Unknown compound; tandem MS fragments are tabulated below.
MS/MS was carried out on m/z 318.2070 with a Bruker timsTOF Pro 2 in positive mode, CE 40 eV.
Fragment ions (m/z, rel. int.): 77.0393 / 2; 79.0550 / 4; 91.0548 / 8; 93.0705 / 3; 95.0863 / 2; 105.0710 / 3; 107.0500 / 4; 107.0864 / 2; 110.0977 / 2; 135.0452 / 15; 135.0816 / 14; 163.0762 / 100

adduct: [M+H]+
neutral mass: 317.1991
precursor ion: C19H28NO3+
fragments: 163.0762 C10H11O2+, 135.0816 C9H11O+, 135.0452 C8H7O2+
formula: C19H27NO3
rdbe: 7
groups: amide; benzene ring; pyrrolidine
smiles: CCOc1cc(C(=O)N2CCC(C3CCOCC3)C2)ccc1C
